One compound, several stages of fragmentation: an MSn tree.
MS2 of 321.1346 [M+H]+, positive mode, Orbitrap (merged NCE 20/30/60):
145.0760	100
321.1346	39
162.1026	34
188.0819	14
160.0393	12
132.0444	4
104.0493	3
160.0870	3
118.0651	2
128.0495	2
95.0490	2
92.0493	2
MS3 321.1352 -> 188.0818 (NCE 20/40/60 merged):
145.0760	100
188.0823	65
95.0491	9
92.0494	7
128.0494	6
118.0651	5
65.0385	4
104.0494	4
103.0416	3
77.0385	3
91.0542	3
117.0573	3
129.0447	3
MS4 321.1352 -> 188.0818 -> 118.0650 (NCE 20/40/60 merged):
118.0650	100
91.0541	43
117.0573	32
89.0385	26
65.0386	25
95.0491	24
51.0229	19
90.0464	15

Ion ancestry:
C18H17N4O2+ -(C8H7NO)-> C10H10N3O+ -(C2H2N2O)-> C8H8N+
{"formula": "C18H16N4O2", "smiles": "c1ccc2nc(CNC(=O)Cc3noc4ccccc34)n(C)c2c1"}
